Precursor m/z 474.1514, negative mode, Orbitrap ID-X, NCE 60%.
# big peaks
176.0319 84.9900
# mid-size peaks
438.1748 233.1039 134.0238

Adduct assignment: [M+Cl]-. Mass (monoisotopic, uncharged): 439.1831. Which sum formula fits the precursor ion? C20H24ClF3N5O3-. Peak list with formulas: 438.1748 C20H23F3N5O3-, 84.9900 CF3O-. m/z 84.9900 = CF3O-. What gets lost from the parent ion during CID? ClH (hydrogen chloride) to 438.1748. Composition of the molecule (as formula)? C20H24F3N5O3. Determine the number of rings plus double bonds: 10. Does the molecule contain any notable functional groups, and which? amide; tertiary amine; benzene ring; piperidine; trifluoromethyl. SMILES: Cn1nc(C2CCN(CC(=O)Nc3ccc(OC(F)(F)F)cc3)CC2)n(C2CC2)c1=O.
